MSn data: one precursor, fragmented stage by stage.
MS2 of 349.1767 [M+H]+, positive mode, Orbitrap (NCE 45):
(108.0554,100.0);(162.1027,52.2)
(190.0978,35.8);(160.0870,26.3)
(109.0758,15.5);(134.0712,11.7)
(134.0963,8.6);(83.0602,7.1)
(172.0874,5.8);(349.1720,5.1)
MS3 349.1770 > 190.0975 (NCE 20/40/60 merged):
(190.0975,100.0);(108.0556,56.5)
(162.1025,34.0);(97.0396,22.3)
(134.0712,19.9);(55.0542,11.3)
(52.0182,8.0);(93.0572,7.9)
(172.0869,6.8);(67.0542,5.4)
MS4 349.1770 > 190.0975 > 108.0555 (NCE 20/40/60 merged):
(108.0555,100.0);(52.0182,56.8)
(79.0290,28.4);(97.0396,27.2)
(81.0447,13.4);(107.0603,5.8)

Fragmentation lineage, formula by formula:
C19H21N6O+ -(C9H9N3)-> C10H12N3O+ -(C5H6O)-> C5H6N3+
Anyone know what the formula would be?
C19H20N6O
Top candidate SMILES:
O=C(Nc1ccc(-c2cnc[nH]2)cc1)C1CCN(c2cnccn2)CC1
